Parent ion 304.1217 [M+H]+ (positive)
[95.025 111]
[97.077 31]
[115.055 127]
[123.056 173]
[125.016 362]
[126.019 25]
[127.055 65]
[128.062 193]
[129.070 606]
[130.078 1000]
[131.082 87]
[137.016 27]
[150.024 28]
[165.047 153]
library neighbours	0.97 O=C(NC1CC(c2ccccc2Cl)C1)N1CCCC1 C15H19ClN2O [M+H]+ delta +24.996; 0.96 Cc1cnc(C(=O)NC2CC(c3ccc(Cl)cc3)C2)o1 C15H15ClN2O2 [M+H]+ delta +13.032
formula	C16H18ClN3O
precursor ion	C16H19ClN3O+
name	1-ethyl-N-[(1r,3r)-3-(2-chlorophenyl)cyclobutyl]-1H-pyrazole-4-carboxamide
smiles	CCn1cc(C(=O)NC2CC(c3ccccc3Cl)C2)cn1
instrument	Bruker timsTOF Pro 2
collision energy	40 eV
ccs	179.2
